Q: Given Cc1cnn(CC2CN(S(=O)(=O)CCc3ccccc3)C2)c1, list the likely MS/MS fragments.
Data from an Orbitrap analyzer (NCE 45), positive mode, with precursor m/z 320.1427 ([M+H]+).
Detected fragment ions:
95.0602 (60, C5H7N2+), 105.0697 (308, C8H9+), 121.0759 (999, C7H9N2+), 122.0837 (443, C7H10N2+), 123.0915 (35, C7H11N2+), 135.0915 (34, C8H11N2+), 150.1025 (41, C8H12N3+), 152.1180 (549, C8H14N3+), 198.0695 (74, C8H12N3OS+), 320.1426 (453, C16H22N3O2S+)
